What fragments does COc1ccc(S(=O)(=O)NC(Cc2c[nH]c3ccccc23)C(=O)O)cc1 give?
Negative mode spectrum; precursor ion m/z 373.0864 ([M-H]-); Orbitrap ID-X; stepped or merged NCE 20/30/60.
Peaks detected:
dominant at m/z 171.0106.
intermediate at m/z 373.0839,63.9617,142.0651,186.0217,186.0545.
minor at m/z 107.0368,108.0208.
